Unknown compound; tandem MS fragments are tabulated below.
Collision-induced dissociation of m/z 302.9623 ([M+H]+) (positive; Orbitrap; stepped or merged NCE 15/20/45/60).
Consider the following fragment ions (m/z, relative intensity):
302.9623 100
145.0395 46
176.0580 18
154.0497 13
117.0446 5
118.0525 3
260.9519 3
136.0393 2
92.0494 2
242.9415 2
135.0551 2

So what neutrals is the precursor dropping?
I (an iodine radical) to 176.0580
MolecularFormula:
C9H7IN2O2
Groups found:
ester, methoxy, pyridine, imidazole
Assigned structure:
COC(=O)c1ccc2ncc(I)n2c1
